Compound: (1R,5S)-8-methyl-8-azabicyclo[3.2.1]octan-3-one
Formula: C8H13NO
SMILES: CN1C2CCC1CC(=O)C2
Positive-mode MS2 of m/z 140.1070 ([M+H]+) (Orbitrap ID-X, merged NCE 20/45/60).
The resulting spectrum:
> 30 %: [98.0963 [C6H12N+] / 140.1070 [C8H14NO+]]
5–30 %: [42.0338 [C2H4N+] / 57.0572 [C3H7N+] / 67.0541 [C5H7+] / 82.0650 [C5H8N+]]
≤ 5 %: [44.0494 [C2H6N+] / 55.0541 [C4H7+] / 56.0494 [C3H6N+] / 68.0493 [C4H6N+] / 69.0697 [C5H9+] / 83.0728 [C5H9N+]]
